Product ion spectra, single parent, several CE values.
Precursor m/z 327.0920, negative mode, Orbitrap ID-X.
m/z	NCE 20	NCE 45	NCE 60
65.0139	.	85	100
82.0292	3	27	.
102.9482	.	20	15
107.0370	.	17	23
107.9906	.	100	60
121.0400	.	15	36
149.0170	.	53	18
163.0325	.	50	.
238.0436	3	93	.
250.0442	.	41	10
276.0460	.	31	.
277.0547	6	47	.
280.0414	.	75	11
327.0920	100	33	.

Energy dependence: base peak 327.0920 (C16H15N4O2S-) at low CE -> 65.0139 (C3HN2-) at high CE.
Question: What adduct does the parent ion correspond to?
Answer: [M-H]-
Question: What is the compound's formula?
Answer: C16H16N4O2S
Question: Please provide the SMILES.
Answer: CN(Cc1cccnc1OC)C(=O)c1cc(-c2cccs2)[nH]n1
Question: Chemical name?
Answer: N-[(2-METHOXYPYRIDIN-3-YL)METHYL]-N-METHYL-3-(THIOPHEN-2-YL)-1H-PYRAZOLE-5-CARBOXAMIDE
